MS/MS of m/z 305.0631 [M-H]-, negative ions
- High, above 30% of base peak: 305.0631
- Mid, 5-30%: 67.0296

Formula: C14H15ClN4S
Fragments: 67.0296 C3H3N2-
Rdbe: 9
Smiles: Cc1cc(Cl)cc2sc(NCCCn3ccnc3)nc12
Instrument: Orbitrap ID-X
Collision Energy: NCE 20
